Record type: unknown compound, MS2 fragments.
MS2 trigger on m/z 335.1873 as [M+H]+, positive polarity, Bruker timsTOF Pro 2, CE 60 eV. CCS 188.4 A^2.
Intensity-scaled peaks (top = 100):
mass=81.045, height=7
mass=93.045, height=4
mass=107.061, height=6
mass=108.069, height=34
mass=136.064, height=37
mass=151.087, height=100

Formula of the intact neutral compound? C20H22N4O. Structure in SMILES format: CC(C)c1cc(C(=O)Nc2ccccc2Cc2cccnc2)nn1C.
